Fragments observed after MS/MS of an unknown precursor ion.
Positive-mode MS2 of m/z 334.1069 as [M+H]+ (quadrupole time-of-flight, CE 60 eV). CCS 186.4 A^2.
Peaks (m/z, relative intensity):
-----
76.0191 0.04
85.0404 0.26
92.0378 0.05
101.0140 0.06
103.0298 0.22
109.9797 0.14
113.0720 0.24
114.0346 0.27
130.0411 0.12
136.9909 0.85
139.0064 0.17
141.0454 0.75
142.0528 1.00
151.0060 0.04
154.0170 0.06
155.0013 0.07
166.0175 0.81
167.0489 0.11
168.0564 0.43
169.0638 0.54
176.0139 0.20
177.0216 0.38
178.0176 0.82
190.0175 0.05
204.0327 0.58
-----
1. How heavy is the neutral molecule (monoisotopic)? 333.0993
2. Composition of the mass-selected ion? C15H17ClN5O2+
3. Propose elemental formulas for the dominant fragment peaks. 204.0327 C10H7ClN3+, 178.0176 C8H5ClN3+, 177.0216 C9H6ClN2+, 168.0564 C10H6N3+, 166.0175 C7H5ClN3+, 136.9909 C6H2ClN2+, 113.0720 C5H9N2O+, 85.0404 C3H5N2O+
4. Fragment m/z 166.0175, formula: C7H5ClN3+
5. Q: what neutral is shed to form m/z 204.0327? C5H10N2O2
6. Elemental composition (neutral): C15H16ClN5O2
7. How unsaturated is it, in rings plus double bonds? 10
8. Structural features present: alcohol; aniline nitrogen; nitrile; pyridine; pyrrolidine; pyrazole; aryl chloride
9. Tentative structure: CCn1cc(OC2CN(c3ncc(C#N)cc3Cl)CC2O)cn1
